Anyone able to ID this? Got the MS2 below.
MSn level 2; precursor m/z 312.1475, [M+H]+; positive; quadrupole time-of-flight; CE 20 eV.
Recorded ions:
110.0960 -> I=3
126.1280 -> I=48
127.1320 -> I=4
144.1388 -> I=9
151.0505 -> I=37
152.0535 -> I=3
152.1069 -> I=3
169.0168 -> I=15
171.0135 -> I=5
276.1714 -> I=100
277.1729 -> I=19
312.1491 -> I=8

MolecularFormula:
C15H22ClN3O2
Structure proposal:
Cc1c(Cl)cncc1NC(=O)N1CCCC(CCO)CC1
